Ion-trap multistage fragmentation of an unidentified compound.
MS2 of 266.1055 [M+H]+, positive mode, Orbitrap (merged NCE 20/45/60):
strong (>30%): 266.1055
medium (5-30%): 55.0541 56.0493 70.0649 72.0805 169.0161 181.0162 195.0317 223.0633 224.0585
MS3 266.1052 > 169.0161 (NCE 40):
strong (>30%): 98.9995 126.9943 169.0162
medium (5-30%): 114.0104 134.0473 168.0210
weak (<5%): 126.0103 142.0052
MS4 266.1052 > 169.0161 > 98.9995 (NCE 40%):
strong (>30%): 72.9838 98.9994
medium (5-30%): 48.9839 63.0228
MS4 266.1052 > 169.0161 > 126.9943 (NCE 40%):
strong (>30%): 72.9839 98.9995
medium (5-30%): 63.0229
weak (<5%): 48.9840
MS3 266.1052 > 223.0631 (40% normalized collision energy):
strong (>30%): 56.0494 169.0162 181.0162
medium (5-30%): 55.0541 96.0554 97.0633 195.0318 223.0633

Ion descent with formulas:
C13H17ClN3O+ -(C6H11N)-> C7H6ClN2O+ -(CH2N2)-> C6H4ClO+
C13H17ClN3O+ -(C2H5N)-> C11H12ClN2O+
1. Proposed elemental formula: C13H16ClN3O
2. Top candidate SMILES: o1c(N2CCNC(C)CC2)nc2cc(Cl)ccc12
